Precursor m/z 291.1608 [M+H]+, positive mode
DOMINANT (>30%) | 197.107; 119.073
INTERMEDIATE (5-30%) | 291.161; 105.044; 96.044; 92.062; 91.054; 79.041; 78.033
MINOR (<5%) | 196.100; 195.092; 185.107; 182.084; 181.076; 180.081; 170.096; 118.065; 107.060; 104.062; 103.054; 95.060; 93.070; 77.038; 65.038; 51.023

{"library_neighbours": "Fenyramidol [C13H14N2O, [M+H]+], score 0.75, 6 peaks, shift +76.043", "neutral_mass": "290.1531", "formula": "C18H18N4", "fragments": "197.107 C13H13N2+; 182.084 C12H10N2+; 119.073 C8H9N+; 105.044 C6H5N2+; 92.062 C7H8+; 91.054 C7H7+; 79.041 C5H5N+; 78.033 C5H4N+", "diagnostic_ions": "91.054 = benzyl/tropylium", "smiles": "c1ccc(NCc2ccc(CNc3ccccn3)cc2)nc1", "instrument": "Orbitrap ID-X, MSn scans merged into one pseudo-MS2", "collision_energy": "merged NCE 20/30/40/60"}
